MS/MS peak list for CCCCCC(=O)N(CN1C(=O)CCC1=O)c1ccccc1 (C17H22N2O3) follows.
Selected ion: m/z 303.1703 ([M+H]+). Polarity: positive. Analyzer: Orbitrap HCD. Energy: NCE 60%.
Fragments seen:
41.038(4) = C3H5+
43.054(9) = C3H7+
71.085(7) = C5H11+
79.054(3) = C6H7+
106.065(100) = C7H8N+
